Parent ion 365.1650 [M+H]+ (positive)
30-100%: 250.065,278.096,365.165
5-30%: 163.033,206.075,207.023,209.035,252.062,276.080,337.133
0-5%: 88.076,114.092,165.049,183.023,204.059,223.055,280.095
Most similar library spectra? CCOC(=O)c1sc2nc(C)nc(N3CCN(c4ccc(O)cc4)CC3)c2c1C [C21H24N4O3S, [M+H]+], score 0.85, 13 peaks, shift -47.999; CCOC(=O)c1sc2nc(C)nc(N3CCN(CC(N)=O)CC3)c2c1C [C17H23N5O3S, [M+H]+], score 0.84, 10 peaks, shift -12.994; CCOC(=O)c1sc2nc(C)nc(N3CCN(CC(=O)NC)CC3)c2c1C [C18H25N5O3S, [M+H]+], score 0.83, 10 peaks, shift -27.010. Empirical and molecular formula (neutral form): C17H24N4O3S. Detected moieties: ester, alcohol, tertiary amine, piperazine, thiophene, pyrimidine. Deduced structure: CCOC(=O)c1sc2nc(C)nc(N3CCN(CCO)CC3)c2c1C. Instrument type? Bruker timsTOF Pro 2. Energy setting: 20/40/60 eV combined. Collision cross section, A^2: 190.5.
